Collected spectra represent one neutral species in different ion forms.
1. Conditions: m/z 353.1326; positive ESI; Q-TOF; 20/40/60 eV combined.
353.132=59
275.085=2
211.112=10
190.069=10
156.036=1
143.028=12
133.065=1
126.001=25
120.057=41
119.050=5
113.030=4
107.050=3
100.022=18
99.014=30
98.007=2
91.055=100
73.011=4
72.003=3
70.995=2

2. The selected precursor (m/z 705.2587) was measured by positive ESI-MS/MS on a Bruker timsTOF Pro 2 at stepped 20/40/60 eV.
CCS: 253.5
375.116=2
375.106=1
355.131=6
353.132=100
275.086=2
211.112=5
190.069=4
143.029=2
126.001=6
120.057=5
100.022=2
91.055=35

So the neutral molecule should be 352.1253 from 353.1326 as [M+H]+; 352.1257 from 705.2587 as [2M+H]+.
FORMULA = C20H20N2O2S
FRAGMENTS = from the [2M+H]+ precursor, 353.132 C20H21N2O2S+, 211.112 C15H15O+, 126.001 C5H4NOS+, 91.055 C7H7+
SMILES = Cc1ncsc1C(=O)NCCc1ccc(OCc2ccccc2)cc1
